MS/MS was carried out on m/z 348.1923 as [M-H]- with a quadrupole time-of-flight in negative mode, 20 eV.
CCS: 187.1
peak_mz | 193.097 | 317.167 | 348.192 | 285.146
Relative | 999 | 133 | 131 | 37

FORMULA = C18H27N3O4
FRAGMENTS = 193.097 C10H13N2O2-
RDBE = 7
SMILES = CNC(=O)C1(COC)CCCN1CC(=O)NCc1ccccc1OC
